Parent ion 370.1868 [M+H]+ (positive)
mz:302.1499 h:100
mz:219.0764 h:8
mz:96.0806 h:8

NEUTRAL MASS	369.1801
CANDIDATE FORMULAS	C19H23N5O3 (-1.5 ppm), C14H32ClN5S2 (+2.1 ppm), C16H32FNO3S2 (-3.4 ppm), C13H29Cl2N7O (-4.2 ppm); 27 CHNOPSFCl formulas within 5 ppm
FORMULA	C19H23N5O3
FRAGMENTS	302.1499 C16H20N3O3+, 219.0764 C11H11N2O3+, 96.0806 C6H10N+
SMILES	COc1cc2nc(CN3CCCC(n4ccnc4)C3)[nH]c(=O)c2cc1OC
INSTRUMENT	Orbitrap ID-X
COLLISION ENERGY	NCE 30
